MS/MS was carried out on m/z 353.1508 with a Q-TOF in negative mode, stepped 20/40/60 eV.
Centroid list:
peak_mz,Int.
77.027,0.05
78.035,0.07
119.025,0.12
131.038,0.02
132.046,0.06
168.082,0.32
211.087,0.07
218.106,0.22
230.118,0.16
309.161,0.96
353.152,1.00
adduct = [M-H]-
formula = C20H22N2O4
smiles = O=C(O)c1cc(C(=O)N(Cc2ccccc2)CC2CCOCC2)ccn1
name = 4-{benzyl[(oxan-4-yl)methyl]carbamoyl}pyridine-2-carboxylic acid
